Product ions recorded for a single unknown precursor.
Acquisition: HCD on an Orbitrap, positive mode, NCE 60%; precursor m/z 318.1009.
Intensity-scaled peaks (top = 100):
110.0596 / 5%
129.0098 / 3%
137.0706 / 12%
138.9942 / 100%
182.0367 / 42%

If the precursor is [M+H]+, then M = 318.1009 - 1.0073 = 317.0936 Da.
25 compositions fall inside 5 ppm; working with C16H16ClN3O2 (+1.6 ppm; RDBE 10).
Breaking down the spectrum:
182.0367 C9H9ClNO+, loss of C7H8N2O
138.9942 C7H4ClO+, loss of C9H13N3O
137.0706 C7H9N2O+, loss of C9H8ClNO
Correct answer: O=c1cc(C2CC2)ncn1CCNC(=O)c1ccc(Cl)cc1 with formula C16H16ClN3O2
